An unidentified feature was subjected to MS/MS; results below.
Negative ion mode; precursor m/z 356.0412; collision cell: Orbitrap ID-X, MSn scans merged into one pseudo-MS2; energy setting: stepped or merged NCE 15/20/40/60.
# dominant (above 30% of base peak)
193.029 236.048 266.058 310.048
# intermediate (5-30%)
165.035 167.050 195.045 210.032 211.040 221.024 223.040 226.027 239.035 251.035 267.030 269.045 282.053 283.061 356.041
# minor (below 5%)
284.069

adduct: [M-H]-
fragments: 310.048 C17H10O6-, 269.045 C15H9O5-, 267.030 C15H7O5-, 266.058 C16H10O4-, 236.048 C15H8O3-
formula: C17H11NO8
groups: carboxylic acid, phenol, methoxy, nitro, benzene ring
smiles: COc1cc(O)cc2c1cc([N+](=O)[O-])c1c(C(=O)O)cc3c(c12)OCO3
name: Aristolochic acid d
main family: Aristolochiaceae
